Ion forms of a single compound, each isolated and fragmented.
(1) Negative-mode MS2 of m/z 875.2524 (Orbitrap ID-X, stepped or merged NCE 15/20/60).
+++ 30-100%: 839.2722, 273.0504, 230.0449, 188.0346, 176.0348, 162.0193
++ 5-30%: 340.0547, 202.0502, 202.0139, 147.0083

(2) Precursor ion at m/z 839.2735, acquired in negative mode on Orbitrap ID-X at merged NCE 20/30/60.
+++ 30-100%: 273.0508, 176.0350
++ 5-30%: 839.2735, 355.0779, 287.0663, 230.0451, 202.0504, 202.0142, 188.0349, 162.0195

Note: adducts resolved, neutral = 840.2830 from 875.2524 as [M+Cl]-, 840.2808 from 839.2735 as [M-H]-.
Formula	C42H45ClN8O7S
Fragments	from the [M-H]- precursor, 176.0350 C9H6NO3-; 162.0195 C8H4NO3-
Name	dBET6
Smiles	Cc1sc2c(c1C)C(c1ccc(Cl)cc1)=NC(CC(=O)NCCCCCCCCNC(=O)COc1cccc3c1C(=O)N(C1CCC(=O)NC1=O)C3=O)c1nnc(C)n1-2
